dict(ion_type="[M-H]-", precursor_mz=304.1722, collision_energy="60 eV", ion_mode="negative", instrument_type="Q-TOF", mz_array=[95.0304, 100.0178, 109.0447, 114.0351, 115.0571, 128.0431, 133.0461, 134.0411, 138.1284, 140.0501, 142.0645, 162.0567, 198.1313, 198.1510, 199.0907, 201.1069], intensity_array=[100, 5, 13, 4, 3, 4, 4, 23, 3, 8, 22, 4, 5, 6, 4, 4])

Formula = C18H24FNO2
Name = 2-{[cyclopropyl(4-methylcyclohexyl)amino]methyl}-5-fluorobenzoic acid
Smiles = CC1CCC(N(Cc2ccc(F)cc2C(=O)O)C2CC2)CC1
